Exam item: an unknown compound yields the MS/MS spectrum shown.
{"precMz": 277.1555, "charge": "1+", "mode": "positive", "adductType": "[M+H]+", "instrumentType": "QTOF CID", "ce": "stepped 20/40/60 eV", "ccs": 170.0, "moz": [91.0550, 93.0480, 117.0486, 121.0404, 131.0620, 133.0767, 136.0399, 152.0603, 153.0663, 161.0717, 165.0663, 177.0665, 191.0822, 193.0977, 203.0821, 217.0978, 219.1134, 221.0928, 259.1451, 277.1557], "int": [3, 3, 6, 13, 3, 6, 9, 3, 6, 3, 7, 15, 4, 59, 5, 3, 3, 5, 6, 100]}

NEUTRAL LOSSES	H2O (water) to 259.1451
FORMULA	C15H20N2O3
SMILES	COC(=O)c1ccc(N2CC(C)OC(C3CC3)C2)nc1
